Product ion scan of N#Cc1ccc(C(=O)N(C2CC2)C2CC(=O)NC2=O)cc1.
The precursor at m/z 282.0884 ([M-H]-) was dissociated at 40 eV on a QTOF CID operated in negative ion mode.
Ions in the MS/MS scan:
Strong [30-100%]: m/z 102.035 [C7H4N-]
Medium [5-30%]: m/z 158.061 [C10H8NO-] 185.072 [C11H9N2O-]
Weak [0-5%]: m/z 132.046 [C8H6NO-]
CCS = 166.7
